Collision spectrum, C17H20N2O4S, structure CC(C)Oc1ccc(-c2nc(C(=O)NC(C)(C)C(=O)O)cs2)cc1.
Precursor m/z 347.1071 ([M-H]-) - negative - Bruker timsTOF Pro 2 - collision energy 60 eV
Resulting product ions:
<5%	93.0346
5-30%	131.0373 142.0298 175.0096
>30%	118.0297
